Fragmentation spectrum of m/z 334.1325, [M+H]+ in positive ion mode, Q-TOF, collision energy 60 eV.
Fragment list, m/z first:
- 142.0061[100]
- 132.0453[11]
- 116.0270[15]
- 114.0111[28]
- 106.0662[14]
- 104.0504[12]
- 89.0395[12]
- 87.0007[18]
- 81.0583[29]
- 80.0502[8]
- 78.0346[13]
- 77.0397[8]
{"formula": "C17H20ClN3O2", "groups": "amide, benzene ring, aryl chloride", "smiles": "c1cc(NC(=O)c2cc(Cl)cn2C)cc(C(=O)NC(C)C)c1C"}
